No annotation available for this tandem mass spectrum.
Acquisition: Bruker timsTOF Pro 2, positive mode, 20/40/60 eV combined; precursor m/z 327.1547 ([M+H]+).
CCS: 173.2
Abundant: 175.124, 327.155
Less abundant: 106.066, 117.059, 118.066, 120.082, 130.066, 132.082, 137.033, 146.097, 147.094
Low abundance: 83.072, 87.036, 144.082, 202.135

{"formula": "C14H17F3N6", "smiles": "FC(F)(F)Cn1nnnc1CN1CCCC(c2ccncc2)C1"}
